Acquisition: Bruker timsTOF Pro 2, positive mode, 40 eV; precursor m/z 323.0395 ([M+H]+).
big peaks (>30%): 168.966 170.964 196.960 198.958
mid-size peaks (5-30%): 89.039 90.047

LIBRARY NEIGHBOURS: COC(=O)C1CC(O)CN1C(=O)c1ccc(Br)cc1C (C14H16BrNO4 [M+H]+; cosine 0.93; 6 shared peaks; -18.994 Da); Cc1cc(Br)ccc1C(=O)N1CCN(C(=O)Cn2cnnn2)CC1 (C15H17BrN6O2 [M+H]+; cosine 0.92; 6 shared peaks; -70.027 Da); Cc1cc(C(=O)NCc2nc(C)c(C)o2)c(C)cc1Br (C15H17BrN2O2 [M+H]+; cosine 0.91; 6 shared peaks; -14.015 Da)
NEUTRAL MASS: 322.0317
FORMULA: C14H15BrN2O2
GROUPS: amide, benzene ring, aryl bromide
SMILES: Cc1ccc(Br)cc1C(=O)N(C)c1c(C)noc1C
NAME: 5-bromo-N-(3,5-dimethyl-1,2-oxazol-4-yl)-N,2-dimethylbenzamide
